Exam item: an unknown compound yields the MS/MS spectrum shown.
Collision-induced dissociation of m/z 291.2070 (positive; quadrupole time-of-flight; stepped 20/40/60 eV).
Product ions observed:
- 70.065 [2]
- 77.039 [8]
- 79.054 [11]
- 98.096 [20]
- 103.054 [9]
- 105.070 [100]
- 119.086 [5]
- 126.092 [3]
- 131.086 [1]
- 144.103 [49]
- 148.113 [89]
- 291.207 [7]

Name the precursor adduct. [M+H]+
Annotated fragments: 148.113 C10H14N+, 144.103 C7H14NO2+, 105.070 C8H9+
The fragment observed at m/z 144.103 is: C7H14NO2+
Characteristic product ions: 77.039 = phenyl
Formula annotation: C17H26N2O2
Q: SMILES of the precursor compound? C(=O)(N(CCO)CCc1ccccc1)C1(C)CCCNC1
